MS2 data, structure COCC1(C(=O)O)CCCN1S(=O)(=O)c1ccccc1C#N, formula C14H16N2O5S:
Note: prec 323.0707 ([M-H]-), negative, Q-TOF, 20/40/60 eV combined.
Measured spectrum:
intense (> 30 %): m/z 102.0346 [C7H4N-] 165.9967 [C7H4NO2S-]
moderate (5–30 %): m/z 118.0308 247.0552 [C12H11N2O2S-] 323.0708 [C14H15N2O5S-]
faint (≤ 5 %): m/z 183.0924
CCS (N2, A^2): 166.6
